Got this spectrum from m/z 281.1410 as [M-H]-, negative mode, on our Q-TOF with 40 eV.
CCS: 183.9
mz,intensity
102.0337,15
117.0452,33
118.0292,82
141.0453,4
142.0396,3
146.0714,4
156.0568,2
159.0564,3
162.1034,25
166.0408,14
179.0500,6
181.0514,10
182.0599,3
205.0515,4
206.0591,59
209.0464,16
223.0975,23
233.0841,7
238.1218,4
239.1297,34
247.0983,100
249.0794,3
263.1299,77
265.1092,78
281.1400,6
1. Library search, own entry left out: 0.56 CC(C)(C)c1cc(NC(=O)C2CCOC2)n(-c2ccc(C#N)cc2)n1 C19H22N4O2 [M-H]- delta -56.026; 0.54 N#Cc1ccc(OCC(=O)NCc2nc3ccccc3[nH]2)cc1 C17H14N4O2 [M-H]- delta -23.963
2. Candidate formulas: C16H18N4O (+0.8 ppm), C16H26S2 (+2.4 ppm), C13H24F2O2S (+6.3 ppm), C9H23N4O4P (+9.2 ppm); 19 CHNOPSFCl formulas within 10 ppm
3. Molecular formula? C16H18N4O
4. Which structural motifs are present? amide, nitrile, benzene ring, pyrazole
5. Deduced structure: CC(=O)Nc1cc(C(C)(C)C)nn1-c1ccc(C#N)cc1
